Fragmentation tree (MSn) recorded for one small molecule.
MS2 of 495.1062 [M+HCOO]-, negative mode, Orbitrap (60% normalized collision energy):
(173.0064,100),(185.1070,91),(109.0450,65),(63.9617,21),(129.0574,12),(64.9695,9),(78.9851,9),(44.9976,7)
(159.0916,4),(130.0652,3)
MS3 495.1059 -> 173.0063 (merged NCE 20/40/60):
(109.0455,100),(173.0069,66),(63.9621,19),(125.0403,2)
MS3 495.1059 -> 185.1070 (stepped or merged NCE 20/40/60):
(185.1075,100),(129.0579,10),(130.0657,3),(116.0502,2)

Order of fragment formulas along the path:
C22H24FN2O6S2- -(C10H11FO6S2)-> C12H13N2-
- Write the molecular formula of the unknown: C21H23FN2O4S2
- In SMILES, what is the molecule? Cc1cc(S(=O)(=O)C2CS(=O)(=O)CC2NCCc2c[nH]c3ccccc23)ccc1F
